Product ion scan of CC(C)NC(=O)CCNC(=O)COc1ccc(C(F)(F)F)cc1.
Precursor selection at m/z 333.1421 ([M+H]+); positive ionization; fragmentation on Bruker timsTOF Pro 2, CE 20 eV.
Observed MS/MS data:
up to 5%: 114.0919 171.1132 220.0585
5 to 30%: 112.0405 232.0588 253.0790 313.1373 333.1427
over 30%: 274.0690
